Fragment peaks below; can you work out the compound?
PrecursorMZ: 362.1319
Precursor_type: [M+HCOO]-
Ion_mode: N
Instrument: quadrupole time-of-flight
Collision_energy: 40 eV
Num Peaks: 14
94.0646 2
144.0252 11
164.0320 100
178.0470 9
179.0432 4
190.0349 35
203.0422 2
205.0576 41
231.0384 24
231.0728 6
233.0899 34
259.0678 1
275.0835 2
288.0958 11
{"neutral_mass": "317.1340", "precursor_ion": "C18H18F2N3O3-", "fragments": "233.0899 C13H11F2N2-, 231.0384 C12H5F2N2O-, 205.0576 C11H7F2N2-, 190.0349 C10H4F2N2-, 164.0320 C9H4F2N-", "formula": "C17H17F2N3O", "smiles": "O=C(NC1CC1)C1CCCN1c1ccnc2c(F)cc(F)cc12"}
